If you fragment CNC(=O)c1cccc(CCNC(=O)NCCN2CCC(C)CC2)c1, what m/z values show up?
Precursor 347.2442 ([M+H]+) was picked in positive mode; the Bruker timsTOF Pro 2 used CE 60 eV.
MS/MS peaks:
77.0384 <0.157>(C6H5+) 84.0809 <0.253>(C5H10N+)
99.0557 <0.188>(C4H7N2O+) 103.0545 <0.798>(C8H7+)
105.0701 <0.740>(C8H9+) 126.1281 <0.847>(C8H16N+)
130.0654 <0.145>(C9H8N+) 131.0494 <1.000>(C9H7O+)
133.0650 <0.330>(C9H9O+) 144.0809 <0.200>(C10H10N+)
162.0916 <0.228>(C10H12NO+) 217.0977 <0.151>(C12H13N2O2+)
Collision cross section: 182.0
